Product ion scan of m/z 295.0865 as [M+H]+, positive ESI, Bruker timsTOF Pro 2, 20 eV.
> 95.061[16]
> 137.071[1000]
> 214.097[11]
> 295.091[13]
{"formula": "C12H14N4O3S", "precursor_ion": "C12H15N4O3S+", "groups": "carboxylic acid, amide, pyrazole, thiazole", "smiles": "Cc1nn(C)c(C)c1C(=O)NCc1nc(C(=O)O)cs1"}
